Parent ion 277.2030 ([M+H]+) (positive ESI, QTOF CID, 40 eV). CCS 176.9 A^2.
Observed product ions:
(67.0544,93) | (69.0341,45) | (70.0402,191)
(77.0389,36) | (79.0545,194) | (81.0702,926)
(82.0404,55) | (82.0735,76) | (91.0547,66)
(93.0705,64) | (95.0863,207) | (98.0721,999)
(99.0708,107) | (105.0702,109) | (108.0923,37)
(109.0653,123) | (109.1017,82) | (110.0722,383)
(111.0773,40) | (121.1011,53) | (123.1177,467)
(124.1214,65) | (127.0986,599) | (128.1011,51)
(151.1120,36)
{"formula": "C15H24N4O", "smiles": "C(C)(C)=CC1C(C(=O)NCc2nncn2CC)C1(C)C"}
